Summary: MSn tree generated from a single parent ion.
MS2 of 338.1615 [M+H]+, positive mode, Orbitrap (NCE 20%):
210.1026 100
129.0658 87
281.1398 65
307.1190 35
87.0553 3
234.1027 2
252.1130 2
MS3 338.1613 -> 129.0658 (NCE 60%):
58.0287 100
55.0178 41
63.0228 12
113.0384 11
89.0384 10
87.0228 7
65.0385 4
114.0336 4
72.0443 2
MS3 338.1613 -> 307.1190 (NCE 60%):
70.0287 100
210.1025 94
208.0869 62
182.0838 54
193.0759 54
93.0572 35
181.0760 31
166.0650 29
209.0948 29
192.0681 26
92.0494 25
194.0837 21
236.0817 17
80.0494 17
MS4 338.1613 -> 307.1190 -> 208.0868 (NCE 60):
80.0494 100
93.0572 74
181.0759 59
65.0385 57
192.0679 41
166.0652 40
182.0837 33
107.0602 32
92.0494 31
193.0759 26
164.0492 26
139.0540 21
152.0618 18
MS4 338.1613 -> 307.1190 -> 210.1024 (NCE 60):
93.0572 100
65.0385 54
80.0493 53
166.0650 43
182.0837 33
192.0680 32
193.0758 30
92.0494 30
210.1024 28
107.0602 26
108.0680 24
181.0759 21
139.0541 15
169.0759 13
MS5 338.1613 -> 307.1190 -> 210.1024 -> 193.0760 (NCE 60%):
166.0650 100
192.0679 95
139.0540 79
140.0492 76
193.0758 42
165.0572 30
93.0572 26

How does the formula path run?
C18H20N5O2+ -(C13H11N3)-> C5H9N2O2+
C18H20N5O2+ -(CH5N)-> C17H15N4O2+ -(C4H5NO2)-> C13H10N3+
C18H20N5O2+ -(CH5N)-> C17H15N4O2+ -(C4H3NO2)-> C13H12N3+ -(H3N)-> C13H9N2+
Formula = C18H19N5O2
Smiles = c1cccc2c1cnn2-c1ccc(NC(=O)CCNC(=O)NC)cc1
